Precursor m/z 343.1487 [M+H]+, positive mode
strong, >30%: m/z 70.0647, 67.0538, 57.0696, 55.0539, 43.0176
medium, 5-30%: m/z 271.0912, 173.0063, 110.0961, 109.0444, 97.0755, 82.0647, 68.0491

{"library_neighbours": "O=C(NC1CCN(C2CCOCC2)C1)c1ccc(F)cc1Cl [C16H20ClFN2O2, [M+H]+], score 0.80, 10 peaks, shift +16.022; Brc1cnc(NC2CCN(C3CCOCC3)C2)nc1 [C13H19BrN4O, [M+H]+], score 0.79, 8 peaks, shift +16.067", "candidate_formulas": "C16H23FN2O3S (+0.2 ppm), C16H20F6O (-1.2 ppm), C12H22N8S2 (+1.6 ppm), C11H27ClN6S2 (-3.8 ppm); 30 CHNOPSFCl formulas within 5 ppm", "formula": "C16H23FN2O3S", "fragments": "271.0912 C12H16FN2O2S+; 110.0961 C7H12N+; 82.0647 C5H8N+; 70.0647 C4H8N+; 67.0538 C5H7+; 57.0696 C4H9+; 55.0539 C4H7+; 43.0176 C2H3O+", "groups": "tertiary amine; sulfonamide; benzene ring; pyrrolidine; aryl fluoride", "smiles": "Cc1cc(F)ccc1S(=O)(=O)NC1CCN(C2CCOCC2)C1", "instrument": "Orbitrap ID-X", "collision_energy": "NCE 60"}
